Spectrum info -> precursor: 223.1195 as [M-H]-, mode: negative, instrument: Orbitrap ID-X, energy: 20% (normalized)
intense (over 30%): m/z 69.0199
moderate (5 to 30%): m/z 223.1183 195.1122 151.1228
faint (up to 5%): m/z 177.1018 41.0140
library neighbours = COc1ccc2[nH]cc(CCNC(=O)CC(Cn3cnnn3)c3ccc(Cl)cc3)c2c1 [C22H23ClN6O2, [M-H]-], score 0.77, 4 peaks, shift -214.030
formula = C10H16N4O2
precursor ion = C10H15N4O2-
fragments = 69.0199 CHN4-
class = Organoheterocyclic compounds > Azoles > Tetrazoles
smiles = O=C(O)CC1(Cn2cnnn2)CCCCC1
